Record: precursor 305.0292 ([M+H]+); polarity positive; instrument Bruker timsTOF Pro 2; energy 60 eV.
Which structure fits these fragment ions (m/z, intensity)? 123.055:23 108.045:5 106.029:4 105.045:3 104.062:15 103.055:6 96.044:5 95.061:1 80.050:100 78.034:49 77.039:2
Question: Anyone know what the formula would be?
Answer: C14H13BrN2O
Question: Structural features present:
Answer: amide, benzene ring, pyridine, aryl bromide
Question: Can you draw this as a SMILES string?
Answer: CC(NC(=O)c1cccnc1)c1cccc(Br)c1
